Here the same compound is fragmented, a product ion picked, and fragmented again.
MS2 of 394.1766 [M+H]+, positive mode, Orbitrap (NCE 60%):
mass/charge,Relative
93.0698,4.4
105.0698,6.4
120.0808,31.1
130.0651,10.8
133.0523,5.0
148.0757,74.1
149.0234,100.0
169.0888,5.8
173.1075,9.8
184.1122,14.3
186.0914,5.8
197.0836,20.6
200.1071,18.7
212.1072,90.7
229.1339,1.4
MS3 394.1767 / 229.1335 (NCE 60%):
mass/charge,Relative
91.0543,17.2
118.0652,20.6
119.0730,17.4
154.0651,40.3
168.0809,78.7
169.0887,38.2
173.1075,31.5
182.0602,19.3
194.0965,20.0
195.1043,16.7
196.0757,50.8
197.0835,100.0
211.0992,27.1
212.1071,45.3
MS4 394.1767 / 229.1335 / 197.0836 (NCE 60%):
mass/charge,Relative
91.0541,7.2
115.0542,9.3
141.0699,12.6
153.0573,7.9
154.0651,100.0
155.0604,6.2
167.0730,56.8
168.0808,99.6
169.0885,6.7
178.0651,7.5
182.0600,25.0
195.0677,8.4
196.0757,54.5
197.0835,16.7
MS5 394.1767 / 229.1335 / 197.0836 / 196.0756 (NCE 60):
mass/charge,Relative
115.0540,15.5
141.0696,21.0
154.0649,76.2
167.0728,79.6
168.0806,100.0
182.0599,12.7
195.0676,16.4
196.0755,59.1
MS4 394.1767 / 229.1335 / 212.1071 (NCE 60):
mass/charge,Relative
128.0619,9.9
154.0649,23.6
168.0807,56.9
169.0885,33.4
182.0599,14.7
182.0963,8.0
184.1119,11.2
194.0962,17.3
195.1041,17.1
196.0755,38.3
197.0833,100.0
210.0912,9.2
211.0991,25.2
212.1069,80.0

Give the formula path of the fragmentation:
C22H24N3O4+, minus C8H7NO3 gives C14H17N2O+, minus CH6N gives C13H11NO+, minus H gives C13H10NO+
C22H24N3O4+, minus C8H7NO3 gives C14H17N2O+, minus H3N gives C14H14NO+
- Anyone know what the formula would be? C22H23N3O4
- Which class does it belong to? Piperidines / N-acylpiperidines
- Structure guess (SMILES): Cc1ccc2c(c1)C(=O)NC1(CCN(C(=O)c3ccc4c(c3)OCO4)CC1)N2C
